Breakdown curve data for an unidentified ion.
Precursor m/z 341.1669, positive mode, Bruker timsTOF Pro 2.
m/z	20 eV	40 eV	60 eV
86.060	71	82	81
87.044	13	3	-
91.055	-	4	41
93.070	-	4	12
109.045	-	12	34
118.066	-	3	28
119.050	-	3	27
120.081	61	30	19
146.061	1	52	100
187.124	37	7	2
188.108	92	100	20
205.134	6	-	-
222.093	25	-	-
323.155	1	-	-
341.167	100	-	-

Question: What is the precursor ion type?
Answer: [M+H]+
Question: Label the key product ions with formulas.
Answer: 222.093 C12H13FNO2+; 120.081 C8H10N+; 119.050 C8H7O+; 118.066 C8H8N+; 109.045 C7H6F+; 93.070 C7H9+; 91.055 C7H7+; 86.060 C4H8NO+
Question: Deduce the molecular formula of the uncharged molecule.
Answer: C20H21FN2O2
Question: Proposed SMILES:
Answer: O=C(Cc1cccc(F)c1)NCCCC(=O)N1Cc2ccccc2C1
